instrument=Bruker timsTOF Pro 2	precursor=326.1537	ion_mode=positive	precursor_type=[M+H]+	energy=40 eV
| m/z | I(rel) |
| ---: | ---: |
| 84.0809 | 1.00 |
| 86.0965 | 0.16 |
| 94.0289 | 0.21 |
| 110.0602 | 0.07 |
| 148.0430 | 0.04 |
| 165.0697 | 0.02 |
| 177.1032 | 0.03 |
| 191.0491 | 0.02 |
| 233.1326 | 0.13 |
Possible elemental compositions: C15H20F5NO (-0.3 ppm), C13H17F2N7O (+0.5 ppm), C15H23N3O3S (+1.3 ppm), C13H22F3N3OS (+8.8 ppm); 37 CHNOPSFCl formulas within 10 ppm
Identify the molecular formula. C15H23N3O3S
Calculated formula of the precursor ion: C15H24N3O3S+
Structure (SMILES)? O=C(c1ccc[nH]1)N1CCCC(S(=O)(=O)NC2CCCC2)C1
